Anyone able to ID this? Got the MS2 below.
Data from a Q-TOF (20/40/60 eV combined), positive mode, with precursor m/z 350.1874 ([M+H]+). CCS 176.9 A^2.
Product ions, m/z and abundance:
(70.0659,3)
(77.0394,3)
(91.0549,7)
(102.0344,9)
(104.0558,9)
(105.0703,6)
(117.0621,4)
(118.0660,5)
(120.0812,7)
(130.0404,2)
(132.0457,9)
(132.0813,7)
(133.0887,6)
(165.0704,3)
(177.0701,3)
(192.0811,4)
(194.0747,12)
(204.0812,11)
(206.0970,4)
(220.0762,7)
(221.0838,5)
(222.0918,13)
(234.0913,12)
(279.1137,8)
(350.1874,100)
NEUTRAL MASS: 349.1790
PRECURSOR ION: C21H24N3O2+
FRAGMENTS: 234.0913 C16H12NO+; 222.0918 C15H12NO+; 204.0812 C15H10N+
DIAGNOSTIC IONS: 91.0549 = benzyl/tropylium
FORMULA: C21H23N3O2
RDBE: 12
GROUPS: amide, tertiary amine, nitrile, benzene ring, pyrrolidine
SMILES: N#Cc1ccc(OCC(=O)NCc2cccc(CN3CCCC3)c2)cc1
